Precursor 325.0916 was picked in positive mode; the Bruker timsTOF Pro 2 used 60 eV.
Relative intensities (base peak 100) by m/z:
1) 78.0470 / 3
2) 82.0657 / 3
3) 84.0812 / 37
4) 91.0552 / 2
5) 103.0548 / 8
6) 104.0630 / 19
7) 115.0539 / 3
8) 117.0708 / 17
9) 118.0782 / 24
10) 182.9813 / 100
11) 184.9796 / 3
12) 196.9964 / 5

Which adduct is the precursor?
[M+H]+
Write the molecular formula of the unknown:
C15H21BrN2O
Putative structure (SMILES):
Cc1cc(CCC(=O)NCC2CCCN2)ccc1Br
Which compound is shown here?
3-(4-bromo-3-methylphenyl)-N-[(pyrrolidin-2-yl)methyl]propanamide
